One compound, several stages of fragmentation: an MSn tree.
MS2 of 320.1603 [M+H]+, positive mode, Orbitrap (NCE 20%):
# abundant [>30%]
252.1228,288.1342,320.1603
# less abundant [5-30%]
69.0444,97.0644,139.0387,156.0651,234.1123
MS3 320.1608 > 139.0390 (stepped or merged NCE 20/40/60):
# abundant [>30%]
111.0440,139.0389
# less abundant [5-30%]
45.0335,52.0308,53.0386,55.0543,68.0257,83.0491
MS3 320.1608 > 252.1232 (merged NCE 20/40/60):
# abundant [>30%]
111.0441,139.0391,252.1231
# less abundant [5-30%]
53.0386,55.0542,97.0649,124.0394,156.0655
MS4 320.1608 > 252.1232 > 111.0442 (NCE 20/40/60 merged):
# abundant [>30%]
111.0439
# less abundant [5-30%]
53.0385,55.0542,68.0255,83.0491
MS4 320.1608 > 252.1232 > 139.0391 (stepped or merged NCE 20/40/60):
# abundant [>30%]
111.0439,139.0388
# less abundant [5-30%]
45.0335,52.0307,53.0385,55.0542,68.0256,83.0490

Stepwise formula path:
C16H22N3O4+ -(C9H15N3O)-> C7H7O3+
C16H22N3O4+ -(C3H4N2)-> C13H18NO4+ -(C7H11NO2)-> C6H7O2+
C16H22N3O4+ -(C3H4N2)-> C13H18NO4+ -(C6H11NO)-> C7H7O3+
formula	C16H21N3O4
smiles	c1(C(=O)NC2CC(Cn3ccnc3)CC2O)ccc(COC)o1
